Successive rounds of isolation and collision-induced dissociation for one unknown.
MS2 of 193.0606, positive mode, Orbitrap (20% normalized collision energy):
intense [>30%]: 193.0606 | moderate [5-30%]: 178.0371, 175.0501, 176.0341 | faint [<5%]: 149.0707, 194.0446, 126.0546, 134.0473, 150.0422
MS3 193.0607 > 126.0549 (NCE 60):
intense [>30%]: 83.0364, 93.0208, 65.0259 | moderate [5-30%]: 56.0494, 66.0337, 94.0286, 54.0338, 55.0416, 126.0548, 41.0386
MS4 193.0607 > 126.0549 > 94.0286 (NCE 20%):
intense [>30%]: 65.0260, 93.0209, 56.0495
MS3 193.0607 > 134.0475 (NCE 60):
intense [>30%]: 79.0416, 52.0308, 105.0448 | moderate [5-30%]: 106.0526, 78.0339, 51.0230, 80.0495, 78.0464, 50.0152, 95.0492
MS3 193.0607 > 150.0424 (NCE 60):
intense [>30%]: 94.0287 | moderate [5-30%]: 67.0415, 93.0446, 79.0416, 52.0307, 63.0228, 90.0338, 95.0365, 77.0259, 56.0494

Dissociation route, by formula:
C9H9N2O3+ -(C2H3O2)-> C7H6N2O+
C9H9N2O3+ -(C2H3O)-> C7H6N2O2+
1. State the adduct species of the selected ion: [M+H]+
2. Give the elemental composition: C9H8N2O3
3. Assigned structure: c1cc(OC)n2ncc(C(=O)O)c2c1
